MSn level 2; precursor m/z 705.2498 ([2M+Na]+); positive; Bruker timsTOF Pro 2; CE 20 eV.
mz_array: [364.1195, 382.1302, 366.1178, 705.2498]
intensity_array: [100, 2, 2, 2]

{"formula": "C16H23NO5S"}
